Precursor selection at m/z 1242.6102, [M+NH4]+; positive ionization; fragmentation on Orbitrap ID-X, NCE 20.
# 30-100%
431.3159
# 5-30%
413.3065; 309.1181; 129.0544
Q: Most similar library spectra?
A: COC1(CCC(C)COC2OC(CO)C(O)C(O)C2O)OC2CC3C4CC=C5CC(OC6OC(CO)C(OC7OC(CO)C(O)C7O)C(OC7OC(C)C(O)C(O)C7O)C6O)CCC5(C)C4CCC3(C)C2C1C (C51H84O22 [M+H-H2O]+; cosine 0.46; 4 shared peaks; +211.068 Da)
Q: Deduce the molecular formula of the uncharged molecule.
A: C57H92O28
Q: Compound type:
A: Lipids and lipid-like molecules > Steroids and steroid derivatives > Steroidal glycosides
Q: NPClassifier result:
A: Terpenoids / Steroids / Furostane steroids
Q: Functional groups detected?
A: alcohol; glycoside; steroid-type tetracycle
Q: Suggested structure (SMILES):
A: CC1OC(OC2C(CO)OC(OC3CCC4(C)C(=CCC5C4CCC4(C)C5CC5OC6(CCC(C)(COC7OC(CO)C(O)C(O)C7O)O6)C(C)C54)C3)C(OC3OC(CO)C(O)C(OC4OC(CO)C(O)C(O)C4O)C3O)C2O)C(O)C(O)C1O
Q: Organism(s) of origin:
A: Avena sativa
